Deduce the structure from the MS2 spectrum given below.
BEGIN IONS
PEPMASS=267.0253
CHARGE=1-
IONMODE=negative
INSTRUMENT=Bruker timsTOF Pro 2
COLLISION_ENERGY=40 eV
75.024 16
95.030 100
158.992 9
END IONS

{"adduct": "[M-H]-", "formula": "C11H9FN2O3S", "smiles": "O=S(=O)(Nc1cccnc1O)c1ccccc1F"}
